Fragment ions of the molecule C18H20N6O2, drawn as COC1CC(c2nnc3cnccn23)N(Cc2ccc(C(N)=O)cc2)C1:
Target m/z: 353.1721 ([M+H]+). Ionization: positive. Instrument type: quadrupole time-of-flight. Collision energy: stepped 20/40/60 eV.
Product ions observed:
m/z (Th)     INTENSITY    ion
233.130      1.00         C13H17N2O2+
134.061      0.40         C8H8NO+
106.066      0.34         C7H8N+
201.104      0.08         C12H13N2O+
Ion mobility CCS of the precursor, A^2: 174.1
